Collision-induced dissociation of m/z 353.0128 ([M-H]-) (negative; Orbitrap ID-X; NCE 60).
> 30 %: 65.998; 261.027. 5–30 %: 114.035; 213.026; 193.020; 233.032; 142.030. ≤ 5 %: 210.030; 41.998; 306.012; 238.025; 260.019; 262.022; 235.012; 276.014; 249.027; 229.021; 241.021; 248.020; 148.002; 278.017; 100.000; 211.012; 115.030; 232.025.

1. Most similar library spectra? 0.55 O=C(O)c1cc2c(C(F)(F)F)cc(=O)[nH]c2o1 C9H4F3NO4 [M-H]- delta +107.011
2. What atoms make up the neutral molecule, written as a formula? C13H5F3N4O5
3. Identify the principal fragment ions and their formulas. 306.012 C13H3F3N3O3-, 262.022 C12H3F3N3O-, 261.027 C13H4F3N2O-, 238.025 C12H4N3O3-, 235.012 C11H2F3N2O-, 233.032 C12H4F3N2-, 210.030 C11H4N3O2-, 41.998 CNO-
4. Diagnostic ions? 41.998 = cyanate
5. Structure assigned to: SynuClean-D
6. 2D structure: N#Cc1c(C(F)(F)F)c([N+](=O)[O-])c(-c2cccc([N+](=O)[O-])c2)[nH]c1=O
